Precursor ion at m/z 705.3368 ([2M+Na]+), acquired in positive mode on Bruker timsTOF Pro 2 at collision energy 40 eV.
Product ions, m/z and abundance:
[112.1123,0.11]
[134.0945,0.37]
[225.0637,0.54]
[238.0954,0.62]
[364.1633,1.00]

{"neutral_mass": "341.1739", "formula": "C19H23N3O3", "smiles": "N(C)(C(=O)c1cn(-c2ccccc2)nc1C)C1(C(=O)O)CCCCC1"}
